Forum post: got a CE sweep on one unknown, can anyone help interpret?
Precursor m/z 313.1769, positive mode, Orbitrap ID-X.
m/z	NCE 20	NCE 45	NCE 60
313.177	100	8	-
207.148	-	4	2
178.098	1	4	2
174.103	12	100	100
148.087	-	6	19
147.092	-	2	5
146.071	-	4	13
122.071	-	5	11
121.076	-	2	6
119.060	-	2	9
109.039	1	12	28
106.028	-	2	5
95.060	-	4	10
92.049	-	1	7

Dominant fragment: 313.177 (C16H21N6O+) at low energy, 174.103 (C10H12N3+) at high energy.
Fragmented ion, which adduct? [M+H]+
Predicted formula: C16H20N6O
Putative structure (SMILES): n1(C)nccc1C(=O)N(C)C1CN(c2cc3c(nn2)CCC3)C1
